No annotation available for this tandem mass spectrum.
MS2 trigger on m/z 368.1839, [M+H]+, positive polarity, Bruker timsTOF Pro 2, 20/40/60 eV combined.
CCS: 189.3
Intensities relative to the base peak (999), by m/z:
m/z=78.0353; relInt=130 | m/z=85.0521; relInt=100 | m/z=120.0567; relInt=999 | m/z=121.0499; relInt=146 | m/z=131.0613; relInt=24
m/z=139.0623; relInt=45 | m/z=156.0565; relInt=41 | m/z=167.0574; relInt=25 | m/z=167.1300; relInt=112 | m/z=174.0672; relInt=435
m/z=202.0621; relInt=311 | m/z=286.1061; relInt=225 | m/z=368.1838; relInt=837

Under [M+H]+, neutral M equals 368.1839 - 1.0073 = 367.1766 Da.
Accurate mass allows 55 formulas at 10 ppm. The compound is C18H21N7O2 (+2.6 ppm, 12 rings plus double bonds).
Taking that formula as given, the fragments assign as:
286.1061 C12H12N7O2+, loss of C6H10
202.0621 C10H8N3O2+, loss of C8H14N4
174.0672 C9H8N3O+, loss of C9H14N4O
121.0499 C5H5N4+, loss of C13H17N3O2
120.0567 C6H6N3+, loss of C12H16N4O2
Parts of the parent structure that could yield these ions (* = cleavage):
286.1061 *n1cnc(NC(=O)CCc2nc(-c3ccccn3)no2)n1
202.0621 *C(=O)CCc1nc(-c2ccccn2)no1
174.0672 *CCc1nc(-c2ccccn2)no1
Best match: O=C(CCc1nc(-c2ccccn2)no1)Nc1ncn(C2CCCCC2)n1 [C18H21N7O2]
